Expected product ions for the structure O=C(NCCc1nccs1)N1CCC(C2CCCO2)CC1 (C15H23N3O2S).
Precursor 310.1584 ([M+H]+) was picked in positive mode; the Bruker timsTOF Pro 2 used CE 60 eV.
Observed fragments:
above 30% of base peak:
112.022 [C5H6NS+]
5-30%:
71.050 [C4H7O+] / 77.040 [C6H5+] / 99.014 [C4H5NS+] / 155.028 [C6H7N2OS+] / 156.139 [C9H18NO+]
below 5%:
79.055 [C6H7+] / 82.066 [C5H8N+] / 84.082 [C5H10N+] / 91.055 [C7H7+] / 93.071 [C7H9+]
Ion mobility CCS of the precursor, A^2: 176.8
